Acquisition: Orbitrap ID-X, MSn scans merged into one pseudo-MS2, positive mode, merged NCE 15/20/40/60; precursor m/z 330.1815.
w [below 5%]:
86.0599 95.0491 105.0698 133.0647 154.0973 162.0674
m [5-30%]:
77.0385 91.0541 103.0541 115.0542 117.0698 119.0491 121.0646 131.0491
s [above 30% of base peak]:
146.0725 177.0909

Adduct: [M+H]+
Formula: C18H23N3O3
Smiles: COc1cc2c(cc1OC)C(NC(=O)CCCn1cccn1)CC2
